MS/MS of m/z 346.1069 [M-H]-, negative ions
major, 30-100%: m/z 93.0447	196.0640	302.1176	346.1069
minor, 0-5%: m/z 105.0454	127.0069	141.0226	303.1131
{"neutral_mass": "347.1149", "formula": "C16H18ClN5O2", "smiles": "C1CN(CCc2cnccn2)CCN1c1ncc(C(=O)O)cc1Cl", "instrument": "Bruker timsTOF Pro 2", "collision_energy": "20 eV", "ccs": "218.4"}
